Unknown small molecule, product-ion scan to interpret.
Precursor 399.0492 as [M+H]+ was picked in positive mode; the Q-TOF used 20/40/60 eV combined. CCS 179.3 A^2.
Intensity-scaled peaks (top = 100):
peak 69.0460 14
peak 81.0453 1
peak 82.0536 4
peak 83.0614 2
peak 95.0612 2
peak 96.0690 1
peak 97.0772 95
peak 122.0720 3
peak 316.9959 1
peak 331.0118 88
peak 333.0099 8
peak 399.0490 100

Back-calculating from [M+H]+, 399.0492 - 1.0073 yields a neutral mass of 398.0419 Da.
Elemental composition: C15H19BrN4O2S, +1.8 ppm, RDBE 8.
With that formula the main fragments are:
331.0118 C12H16BrN2O2S+, loss of C3H4N2
97.0772 C5H9N2+, loss of C10H11BrN2O2S
82.0536 C4H6N2+, loss of C11H14BrN2O2S
69.0460 C3H5N2+, loss of C12H15BrN2O2S
Suggested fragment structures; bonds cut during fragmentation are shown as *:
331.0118 *C1CN(S(=O)(=O)c2cccc(Br)c2C)CCN1C
97.0772 *C1CN(*)CCN1C
82.0536 *C(*)c1ncc[nH]1
69.0460 *c1ncc[nH]1
ID: Cc1c(Br)cccc1S(=O)(=O)N1CCN(C)C(c2ncc[nH]2)C1  FORMULA: C15H19BrN4O2S
